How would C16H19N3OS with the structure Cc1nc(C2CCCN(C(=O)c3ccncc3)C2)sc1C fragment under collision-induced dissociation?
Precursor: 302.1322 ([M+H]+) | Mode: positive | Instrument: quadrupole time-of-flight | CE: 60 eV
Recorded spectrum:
78.0346: 85
106.0294: 27
126.0379: 19
127.0455: 18
140.0533: 21
151.0455: 25
164.0535: 100
165.0607: 66
